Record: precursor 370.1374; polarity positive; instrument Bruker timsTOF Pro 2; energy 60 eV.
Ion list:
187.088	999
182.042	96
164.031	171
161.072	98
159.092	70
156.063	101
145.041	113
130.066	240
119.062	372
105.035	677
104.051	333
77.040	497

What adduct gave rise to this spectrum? [M+H]+. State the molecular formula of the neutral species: C20H17F2N3O2. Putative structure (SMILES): O=C(CCCc1nnc(-c2ccccc2)o1)N1CCc2c(F)cc(F)cc21.
